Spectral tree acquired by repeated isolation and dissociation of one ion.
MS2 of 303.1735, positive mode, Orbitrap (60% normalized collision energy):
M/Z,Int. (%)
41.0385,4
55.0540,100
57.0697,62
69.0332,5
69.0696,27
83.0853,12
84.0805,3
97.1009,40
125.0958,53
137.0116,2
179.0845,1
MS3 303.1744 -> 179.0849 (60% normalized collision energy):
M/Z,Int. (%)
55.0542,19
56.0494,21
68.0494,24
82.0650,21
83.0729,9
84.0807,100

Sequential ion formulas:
C14H27N2O3S+ -(C8H12O)-> C6H15N2O2S+
1. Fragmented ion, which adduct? [M+H]+
2. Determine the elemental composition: C14H26N2O3S
3. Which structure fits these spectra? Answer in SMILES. CC1(C)C(C(=O)NCC2CCN(S(C)(=O)=O)C2)C1(C)C
4. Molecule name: N-[(1-methanesulfonylpyrrolidin-3-yl)methyl]-2,2,3,3-tetramethylcyclopropane-1-carboxamide
